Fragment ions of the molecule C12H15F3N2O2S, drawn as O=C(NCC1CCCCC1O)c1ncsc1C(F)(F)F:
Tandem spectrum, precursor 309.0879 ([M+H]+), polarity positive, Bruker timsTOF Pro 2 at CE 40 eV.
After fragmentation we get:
**DOMINANT (above 30% of base peak)** 95.086 179.973
**INTERMEDIATE (5-30%)** 67.054 176.993 181.969
**MINOR (below 5%)** 151.978 196.999 208.999
